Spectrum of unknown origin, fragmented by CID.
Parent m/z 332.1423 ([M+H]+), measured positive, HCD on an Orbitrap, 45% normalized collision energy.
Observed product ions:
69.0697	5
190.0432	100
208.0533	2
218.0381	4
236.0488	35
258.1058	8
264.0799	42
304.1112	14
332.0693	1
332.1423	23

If [M+H]+ is correct, the neutral compound is 332.1423 - 1.0073 = 331.1350 Da.
Tolerance 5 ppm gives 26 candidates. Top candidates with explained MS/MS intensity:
C16H23ClFNO3 -0.1 ppm, 100%
C17H21N3O2S -1.3 ppm, 100%
C11H20F3N3O5 -1.5 ppm, 99%
C8H23FN7O2PS -1.6 ppm, 100%
Both C17H21N3O2S and C16H23ClFNO3 annotate the same product ions, yet the formula is C17H21N3O2S (-1.3 ppm, RDBE 9).
With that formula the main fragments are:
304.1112 C15H18N3O2S+, loss of ethylene (C2H4)
264.0799 C12H14N3O2S+, loss of C5H8
258.1058 C14H16N3S+, loss of C3H6O2 (methyl acetate or propionic acid)
236.0488 C10H10N3O2S+, loss of C7H12
218.0381 C10H8N3OS+, loss of C7H14O
190.0432 C9H8N3S+, loss of C8H14O2
69.0697 C5H9+, loss of C12H13N3O2S
Candidate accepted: CCOC(=O)C1CCc2sc3ncnc(NC4CCCC4)c3c21, C17H21N3O2S.
